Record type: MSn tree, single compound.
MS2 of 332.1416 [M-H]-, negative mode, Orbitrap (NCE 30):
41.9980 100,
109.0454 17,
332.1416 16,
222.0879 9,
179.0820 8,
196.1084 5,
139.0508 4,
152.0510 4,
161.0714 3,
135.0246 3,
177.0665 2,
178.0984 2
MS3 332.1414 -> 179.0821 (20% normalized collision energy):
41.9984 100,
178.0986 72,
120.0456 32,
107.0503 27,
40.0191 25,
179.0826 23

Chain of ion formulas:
C17H19FN3O3- -(C8H8FNO)-> C9H11N2O2-
1. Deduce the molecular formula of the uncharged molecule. C17H20FN3O3
2. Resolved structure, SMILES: Cc1noc(C2CC(O)C(CNC(=O)Cc3ccc(F)cc3)C2)n1
